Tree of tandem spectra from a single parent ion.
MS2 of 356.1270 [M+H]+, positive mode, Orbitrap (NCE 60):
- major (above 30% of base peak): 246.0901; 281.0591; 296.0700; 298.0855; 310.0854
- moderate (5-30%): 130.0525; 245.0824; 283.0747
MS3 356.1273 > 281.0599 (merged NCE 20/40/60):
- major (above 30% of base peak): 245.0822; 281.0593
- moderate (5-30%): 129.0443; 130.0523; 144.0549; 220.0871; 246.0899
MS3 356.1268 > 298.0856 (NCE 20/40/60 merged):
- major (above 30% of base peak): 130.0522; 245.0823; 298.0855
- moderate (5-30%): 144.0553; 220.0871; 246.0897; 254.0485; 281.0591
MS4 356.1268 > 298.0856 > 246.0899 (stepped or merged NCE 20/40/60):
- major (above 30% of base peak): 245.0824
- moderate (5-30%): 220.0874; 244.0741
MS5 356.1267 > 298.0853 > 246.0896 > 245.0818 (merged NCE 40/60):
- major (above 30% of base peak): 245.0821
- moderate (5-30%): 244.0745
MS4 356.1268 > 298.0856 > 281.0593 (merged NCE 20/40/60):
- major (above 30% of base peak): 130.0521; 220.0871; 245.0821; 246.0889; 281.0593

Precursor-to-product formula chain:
C18H19ClN5O+ -(C3H9NO)-> C15H10ClN4+
C18H19ClN5O+ -(C3H6O)-> C15H13ClN5+ -(ClH3N)-> C15H10N4+ -(H)-> C15H9N4+
C18H19ClN5O+ -(C3H6O)-> C15H13ClN5+ -(H3N)-> C15H10ClN4+
Formula: C18H18ClN5O
Class: Benzenoids > Benzene and substituted derivatives > Aniline and substituted anilines
Smiles: OCCCNc1cc(-c2ccnc(Nc3cccc(Cl)c3)n2)ccn1
